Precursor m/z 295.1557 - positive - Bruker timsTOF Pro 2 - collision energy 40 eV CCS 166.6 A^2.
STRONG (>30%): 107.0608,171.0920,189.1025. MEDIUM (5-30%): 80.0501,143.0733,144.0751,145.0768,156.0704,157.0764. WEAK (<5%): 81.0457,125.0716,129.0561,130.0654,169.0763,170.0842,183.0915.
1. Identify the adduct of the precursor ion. [M+H]+
2. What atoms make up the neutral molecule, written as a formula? C17H18N4O
3. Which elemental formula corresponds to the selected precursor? C17H19N4O+
4. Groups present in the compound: benzene ring, pyridine, morpholine, pyrazole
5. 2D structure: c1ccc2c(N3CCOC(Cn4cccn4)C3)ccnc2c1
